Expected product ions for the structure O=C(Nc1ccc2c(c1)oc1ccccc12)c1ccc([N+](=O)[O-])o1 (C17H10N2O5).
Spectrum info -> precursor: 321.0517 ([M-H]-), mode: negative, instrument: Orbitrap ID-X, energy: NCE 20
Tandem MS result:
Peak m/z = 45.9930 65.0028 82.0056 112.0036 274.0501 321.0504
rel_int = 0.172 0.150 0.036 1.000 0.043 0.290
ann = [NO2-] [C4HO-] [C4H2O2-] [C4H2NO3-] [C17H8NO3-] [C17H9N2O5-]
